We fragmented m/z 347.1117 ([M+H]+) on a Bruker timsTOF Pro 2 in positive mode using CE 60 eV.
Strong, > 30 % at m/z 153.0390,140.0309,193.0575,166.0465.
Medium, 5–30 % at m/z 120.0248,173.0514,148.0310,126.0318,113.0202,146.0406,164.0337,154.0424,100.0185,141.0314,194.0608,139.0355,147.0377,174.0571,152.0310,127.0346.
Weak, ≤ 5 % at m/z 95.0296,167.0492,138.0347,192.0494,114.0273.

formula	C17H13F3N4O
smiles	NC(=O)c1ccc(NCc2ccn(-c3c(F)cccc3F)n2)cc1F
